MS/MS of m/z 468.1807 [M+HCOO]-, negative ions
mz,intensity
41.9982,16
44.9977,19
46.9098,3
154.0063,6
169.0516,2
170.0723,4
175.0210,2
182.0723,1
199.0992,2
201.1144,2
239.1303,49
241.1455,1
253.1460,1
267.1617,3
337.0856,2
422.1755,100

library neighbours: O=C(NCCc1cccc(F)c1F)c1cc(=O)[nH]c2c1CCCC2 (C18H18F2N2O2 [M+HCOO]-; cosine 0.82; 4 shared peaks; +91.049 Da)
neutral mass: 423.1826
candidate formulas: C23H26ClN5O (-0.2 ppm), C11H28F3N9OS2 (+3.5 ppm), C21H25N7OS (-3.9 ppm), C22H31Cl2N3O (-4.5 ppm), C17H27F6NO4 (-4.6 ppm); 67 CHNOPSFCl formulas within 5 ppm
formula: C23H26ClN5O
neutral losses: CH2O2 (formic acid from the adduct) to 422.1755
diagnostic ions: 41.9982 = cyanate
rdbe: 13
class: Organoheterocyclic compounds / Piperidines
smiles: C1CCC(NC2=Nc3ncccc3NC23CCN(C(=O)c2ccccc2Cl)CC3)C1
name: 1-(2-CHLOROBENZOYL)-N-CYCLOPENTYL-1'H-SPIRO[PIPERIDINE-4,2'-PYRIDO[2,3-B]PYRAZIN]-3'-AMINE
instrument: Orbitrap ID-X
collision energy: merged NCE 15/20/60
